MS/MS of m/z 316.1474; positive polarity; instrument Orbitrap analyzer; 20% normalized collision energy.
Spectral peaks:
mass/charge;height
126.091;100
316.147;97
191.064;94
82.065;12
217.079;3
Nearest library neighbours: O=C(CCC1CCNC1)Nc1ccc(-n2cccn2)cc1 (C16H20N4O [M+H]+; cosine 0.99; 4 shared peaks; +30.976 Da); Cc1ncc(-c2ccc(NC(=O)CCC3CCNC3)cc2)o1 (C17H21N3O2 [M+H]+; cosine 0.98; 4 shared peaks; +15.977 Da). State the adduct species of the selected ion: [M+H]+. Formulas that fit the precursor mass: C17H21N3OS (-1.3 ppm), C9H23ClFN7S (-2.2 ppm), C11H24Cl2FN5 (+2.7 ppm), C12H21F4N3S (+2.8 ppm), C10H18FN9S (+3.6 ppm); 16 CHNOPSFCl formulas within 5 ppm. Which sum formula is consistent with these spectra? C17H21N3OS. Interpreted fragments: 191.064 C10H11N2S+; 126.091 C7H12NO+; 82.065 C5H8N+. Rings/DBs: 9. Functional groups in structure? amide, secondary amine, benzene ring, pyrrolidine, thiazole. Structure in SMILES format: O=C(CCC1CCNC1)Nc1ccc2nc(C3CC3)sc2c1.
